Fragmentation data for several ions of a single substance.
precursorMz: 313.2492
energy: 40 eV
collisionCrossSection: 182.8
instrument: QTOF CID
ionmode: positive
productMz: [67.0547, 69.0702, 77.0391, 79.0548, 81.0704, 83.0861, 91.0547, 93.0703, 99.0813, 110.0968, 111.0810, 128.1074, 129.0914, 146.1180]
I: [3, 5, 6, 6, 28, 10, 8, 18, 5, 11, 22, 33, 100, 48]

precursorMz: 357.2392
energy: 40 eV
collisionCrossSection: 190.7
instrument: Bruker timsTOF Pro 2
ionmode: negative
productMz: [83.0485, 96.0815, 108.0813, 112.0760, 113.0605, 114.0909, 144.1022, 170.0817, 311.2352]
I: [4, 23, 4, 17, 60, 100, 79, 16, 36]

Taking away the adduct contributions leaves 312.2419 from 313.2492 as [M+H]+; 312.2410 from 357.2392 as [M+HCOO]-.
Formula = C17H32N2O3
Fragments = from the [M+HCOO]- precursor, 311.2352 C17H31N2O3-, 144.1022 C7H14NO2-, 114.0909 C6H12NO-, 113.0605 C6H9O2-, 96.0815 C6H10N-
Smiles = CCC1(CNC(=O)NCC2(CO)CCOCC2)CCCCC1
